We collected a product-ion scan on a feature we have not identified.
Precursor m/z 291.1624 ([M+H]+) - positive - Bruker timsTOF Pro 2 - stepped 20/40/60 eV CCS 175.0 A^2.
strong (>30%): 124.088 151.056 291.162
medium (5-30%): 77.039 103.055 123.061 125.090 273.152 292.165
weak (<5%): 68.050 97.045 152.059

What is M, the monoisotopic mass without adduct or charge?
290.1543
Can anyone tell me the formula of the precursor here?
C15H20FN4O+
Annotate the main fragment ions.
273.152 C15H18FN4+; 151.056 C9H8FO+; 123.061 C8H8F+; 103.055 C8H7+
Identify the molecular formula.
C15H19FN4O
How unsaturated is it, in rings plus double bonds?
8
Inferred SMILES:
Cc1cc(C(=O)NCCc2nnc(C)n2C)cc(C)c1F
